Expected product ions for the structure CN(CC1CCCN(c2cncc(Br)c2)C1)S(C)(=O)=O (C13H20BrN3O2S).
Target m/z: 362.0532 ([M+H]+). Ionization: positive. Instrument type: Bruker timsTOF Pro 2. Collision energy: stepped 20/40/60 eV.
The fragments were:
122.0277 11 C3H8NO2S+
156.9530 7 C5H4BrN+
161.1076 6 C10H13N2+
184.9719 19 C6H6BrN2+
198.9874 24 C7H8BrN2+
210.9869 7 C8H8BrN2+
237.0030 8 C10H10BrN2+
239.0186 35 C10H12BrN2+
240.0248 18
252.0254 6
253.0286 7
362.0536 100 C13H21BrN3O2S+
Ion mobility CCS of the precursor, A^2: 168.8
